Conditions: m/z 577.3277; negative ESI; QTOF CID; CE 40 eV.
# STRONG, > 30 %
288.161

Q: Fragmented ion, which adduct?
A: [2M-H]-
Q: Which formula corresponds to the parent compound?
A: C17H23NO3
Q: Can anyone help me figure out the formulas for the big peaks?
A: 288.161 C17H22NO3-
